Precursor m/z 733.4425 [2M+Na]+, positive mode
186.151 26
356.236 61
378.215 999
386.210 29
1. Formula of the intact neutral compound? C21H29N3O2
2. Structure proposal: O=C(CN1CCN(C(=O)c2ccc3c(c2)CCCC3)CC1)N1CCCC1
3. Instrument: Bruker timsTOF Pro 2
4. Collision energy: 40 eV
5. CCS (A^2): 277.8
